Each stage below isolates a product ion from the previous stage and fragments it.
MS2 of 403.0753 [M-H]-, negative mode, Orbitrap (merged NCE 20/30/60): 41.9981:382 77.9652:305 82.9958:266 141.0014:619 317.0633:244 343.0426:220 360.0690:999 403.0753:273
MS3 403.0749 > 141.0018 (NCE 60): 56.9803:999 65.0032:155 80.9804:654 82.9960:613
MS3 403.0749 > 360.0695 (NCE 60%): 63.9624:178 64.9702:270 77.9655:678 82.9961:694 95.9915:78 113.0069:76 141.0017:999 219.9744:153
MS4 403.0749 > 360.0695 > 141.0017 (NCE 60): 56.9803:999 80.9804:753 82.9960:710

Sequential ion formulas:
C14H19N4O6S2- -(C8H14N4O4S)-> C6H5O2S-
C14H19N4O6S2- -(CHNO)-> C13H18N3O5S2- -(C7H13N3O3S)-> C6H5O2S-
Neutral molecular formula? C14H20N4O6S2. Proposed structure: NC(=O)NC(=O)C(C)N1CCN(S(=O)(=O)c2cc(C(=O)OC)cs2)CC1.
